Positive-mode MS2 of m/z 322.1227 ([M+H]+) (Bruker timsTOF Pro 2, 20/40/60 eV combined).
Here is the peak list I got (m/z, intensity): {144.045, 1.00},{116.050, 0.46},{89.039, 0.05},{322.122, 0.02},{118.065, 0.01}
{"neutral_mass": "321.1147", "formula": "C15H19N3O3S", "fragments": "144.045 C9H6NO+; 116.050 C8H6N+", "rdbe": "8", "smiles": "CCS(=O)(=O)N1CCN(C(=O)c2ccc3[nH]ccc3c2)CC1"}
